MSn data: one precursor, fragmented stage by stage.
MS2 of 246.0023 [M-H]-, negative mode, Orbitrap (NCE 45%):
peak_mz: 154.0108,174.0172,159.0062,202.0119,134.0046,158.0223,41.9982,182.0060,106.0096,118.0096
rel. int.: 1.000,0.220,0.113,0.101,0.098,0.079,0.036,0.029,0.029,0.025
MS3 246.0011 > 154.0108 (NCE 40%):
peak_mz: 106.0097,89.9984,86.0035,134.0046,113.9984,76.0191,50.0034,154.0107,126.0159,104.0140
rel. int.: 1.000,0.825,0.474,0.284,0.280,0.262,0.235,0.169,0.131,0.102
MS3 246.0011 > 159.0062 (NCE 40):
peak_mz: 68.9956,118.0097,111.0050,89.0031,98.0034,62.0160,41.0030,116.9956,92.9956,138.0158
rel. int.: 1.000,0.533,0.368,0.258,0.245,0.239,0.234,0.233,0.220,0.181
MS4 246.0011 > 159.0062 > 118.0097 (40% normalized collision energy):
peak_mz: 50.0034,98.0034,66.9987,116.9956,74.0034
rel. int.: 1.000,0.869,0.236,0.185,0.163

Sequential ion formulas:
C9H3F3NO4- -(C2HFO3)-> C7H2F2NO-
{"formula": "C9H4F3NO4", "smiles": "O=C(O)c1cc2c(C(F)(F)F)cc(=O)[nH]c2o1"}
